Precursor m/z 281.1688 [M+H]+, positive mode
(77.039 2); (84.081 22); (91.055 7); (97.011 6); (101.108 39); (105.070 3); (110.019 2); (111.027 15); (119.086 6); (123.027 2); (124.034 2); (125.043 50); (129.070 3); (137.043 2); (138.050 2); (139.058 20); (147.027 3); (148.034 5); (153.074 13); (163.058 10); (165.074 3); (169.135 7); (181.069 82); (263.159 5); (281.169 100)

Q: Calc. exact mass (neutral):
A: 280.1609
Q: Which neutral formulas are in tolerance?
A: C12H25FN2O2S (-2.0 ppm), C15H24N2OS (+2.1 ppm), C11H24N2O6 (-6.8 ppm), C17H25ClO (+7.6 ppm), C16H25O2P (+8.2 ppm); 16 CHNOPSFCl formulas within 10 ppm
Q: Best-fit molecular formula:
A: C15H24N2OS
Q: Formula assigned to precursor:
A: C15H25N2OS+
Q: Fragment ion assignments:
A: 181.069 C10H13OS+; 139.058 C8H11S+; 125.043 C7H9S+; 101.108 C5H13N2+; 84.081 C5H10N+
Q: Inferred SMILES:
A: Cc1sc(C)cc1CCCC(=O)N1CCC(CN)C1
Q: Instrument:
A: Bruker timsTOF Pro 2
Q: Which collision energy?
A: stepped 20/40/60 eV
Q: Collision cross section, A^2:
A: 162.5
